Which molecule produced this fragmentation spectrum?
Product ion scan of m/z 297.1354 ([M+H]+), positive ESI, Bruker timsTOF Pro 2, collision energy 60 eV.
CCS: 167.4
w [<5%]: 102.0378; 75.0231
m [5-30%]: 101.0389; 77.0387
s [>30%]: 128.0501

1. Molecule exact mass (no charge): 296.1273
2. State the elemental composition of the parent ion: C16H17N4O2+
3. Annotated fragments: 128.0501 C9H6N+; 77.0387 C6H5+
4. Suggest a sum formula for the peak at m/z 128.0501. C9H6N+
5. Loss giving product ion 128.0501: C7H11N3O2
6. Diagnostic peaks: 77.0387 = phenyl
7. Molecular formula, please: C16H16N4O2
8. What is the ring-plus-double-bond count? 11
9. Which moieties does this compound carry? amide, methoxy, benzene ring, pyridine, pyrazole
10. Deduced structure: COCCn1ccc(NC(=O)c2nccc3ccccc23)n1
11. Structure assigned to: N-[1-(2-methoxyethyl)-1H-pyrazol-3-yl]isoquinoline-1-carboxamide
